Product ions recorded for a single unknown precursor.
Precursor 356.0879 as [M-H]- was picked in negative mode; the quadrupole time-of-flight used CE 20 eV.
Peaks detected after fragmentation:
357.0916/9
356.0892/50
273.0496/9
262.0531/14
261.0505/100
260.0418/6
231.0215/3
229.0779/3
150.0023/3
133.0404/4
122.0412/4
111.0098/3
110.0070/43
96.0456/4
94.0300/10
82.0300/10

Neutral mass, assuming [M-H]-: 356.0879 + 1.0073 = 357.0952 Da.
101 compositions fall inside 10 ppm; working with C18H16FN3O2S (+1.3 ppm; RDBE 12).
Fragments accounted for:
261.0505 C13H10FN2OS-, loss of C5H5NO
133.0404 C7H5N2O-, loss of C11H10FNOS
122.0412 C7H5FN-, loss of C11H10N2O2S
110.0070 C5H4NS-, loss of C13H11FN2O2
96.0456 C5H6NO-, loss of C13H9FN2OS
94.0300 C5H4NO-, loss of C13H11FN2OS
82.0300 C4H4NO-, loss of C14H11FN2OS
Structural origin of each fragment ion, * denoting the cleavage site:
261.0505 *Sc1ncccc1C(=O)NCc1ccc(F)cc1
133.0404 *CNC(=O)c1cccnc1*
122.0412 *NCc1ccc(F)cc1
110.0070 *Sc1ncccc1*
Formula C18H16FN3O2S - structure Cc1cc(CSc2ncccc2C(=O)NCc2ccc(F)cc2)no1.
